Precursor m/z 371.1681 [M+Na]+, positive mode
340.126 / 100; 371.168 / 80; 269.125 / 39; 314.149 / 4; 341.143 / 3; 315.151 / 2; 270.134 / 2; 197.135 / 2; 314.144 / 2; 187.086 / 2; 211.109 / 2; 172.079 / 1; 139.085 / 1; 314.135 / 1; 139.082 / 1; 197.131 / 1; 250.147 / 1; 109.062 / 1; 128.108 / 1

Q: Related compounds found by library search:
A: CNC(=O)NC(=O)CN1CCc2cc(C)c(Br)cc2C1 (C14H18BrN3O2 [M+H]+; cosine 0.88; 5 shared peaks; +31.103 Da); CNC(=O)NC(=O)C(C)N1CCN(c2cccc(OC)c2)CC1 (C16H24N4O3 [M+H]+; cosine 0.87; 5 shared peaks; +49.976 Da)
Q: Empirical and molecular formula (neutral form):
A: C17H24N4O4
Q: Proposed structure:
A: CNC(=O)NC(=O)CNc1cccc(C(=O)N2CCC(CO)CC2)c1
Q: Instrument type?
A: Bruker timsTOF Pro 2
Q: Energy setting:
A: stepped 20/40/60 eV
Q: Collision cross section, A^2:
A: 190.4
